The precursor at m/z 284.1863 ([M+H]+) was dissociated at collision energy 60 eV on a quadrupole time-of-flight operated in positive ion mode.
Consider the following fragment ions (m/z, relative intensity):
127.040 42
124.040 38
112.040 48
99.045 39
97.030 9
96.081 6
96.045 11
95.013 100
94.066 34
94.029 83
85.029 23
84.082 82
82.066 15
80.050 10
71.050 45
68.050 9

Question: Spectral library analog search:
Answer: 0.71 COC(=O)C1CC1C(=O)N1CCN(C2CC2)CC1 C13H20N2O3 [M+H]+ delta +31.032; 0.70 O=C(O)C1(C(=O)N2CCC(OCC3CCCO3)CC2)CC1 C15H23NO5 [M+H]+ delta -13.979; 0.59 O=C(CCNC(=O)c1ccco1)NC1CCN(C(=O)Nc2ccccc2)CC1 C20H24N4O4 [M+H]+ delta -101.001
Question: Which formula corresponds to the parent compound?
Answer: C15H25NO4
Question: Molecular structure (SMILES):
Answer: COC(=O)C1CC1C(=O)N1CCC(OCC(C)C)CC1
